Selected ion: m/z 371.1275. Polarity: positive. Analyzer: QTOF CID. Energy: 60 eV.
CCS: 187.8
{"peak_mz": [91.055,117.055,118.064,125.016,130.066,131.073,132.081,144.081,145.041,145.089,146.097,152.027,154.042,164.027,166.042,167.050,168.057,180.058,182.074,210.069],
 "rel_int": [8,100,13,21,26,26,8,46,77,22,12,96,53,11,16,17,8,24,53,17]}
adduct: [M+H]+
formula: C19H19ClN4O2
smiles: c1cccc2nc(C(=O)NCc3cc(Cl)ccc3N3CCOCC3)cn12
